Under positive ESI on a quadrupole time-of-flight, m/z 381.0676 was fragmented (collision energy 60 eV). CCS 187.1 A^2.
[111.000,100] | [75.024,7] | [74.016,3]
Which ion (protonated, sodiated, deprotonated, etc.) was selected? [M+H]+
Candidate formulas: C16H14F5O3P (+0.7 ppm), C17H17ClN2O4S (+1.5 ppm), C19H13F4O2P (+3.7 ppm); 192 CHNOPSFCl formulas within 10 ppm
Which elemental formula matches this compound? C17H17ClN2O4S
Which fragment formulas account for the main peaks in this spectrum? 111.000 C6H4Cl+, 75.024 C6H3+
Report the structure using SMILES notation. O=C(Oc1ccccc1)N1CCN(S(=O)(=O)c2cccc(Cl)c2)CC1
